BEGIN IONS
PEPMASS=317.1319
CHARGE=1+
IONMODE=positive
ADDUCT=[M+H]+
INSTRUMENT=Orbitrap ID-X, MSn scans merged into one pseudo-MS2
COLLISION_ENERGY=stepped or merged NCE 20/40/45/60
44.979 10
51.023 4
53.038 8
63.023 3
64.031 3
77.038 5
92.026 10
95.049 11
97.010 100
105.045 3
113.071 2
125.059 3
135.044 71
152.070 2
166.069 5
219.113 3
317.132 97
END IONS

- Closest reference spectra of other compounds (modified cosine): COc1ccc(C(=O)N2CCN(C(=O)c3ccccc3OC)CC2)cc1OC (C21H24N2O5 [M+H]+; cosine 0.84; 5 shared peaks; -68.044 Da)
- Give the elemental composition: C17H20N2O2S
- Do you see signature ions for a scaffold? 135.044 = methylenedioxybenzyl or methoxybenzoyl, 77.038 = phenyl
- Which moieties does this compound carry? amide; methoxy; tertiary amine; benzene ring; pyrrolidine; thiophene
- Candidate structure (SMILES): c1cc(CN2CCC(NC(=O)c3ccc(OC)cc3)C2)cs1
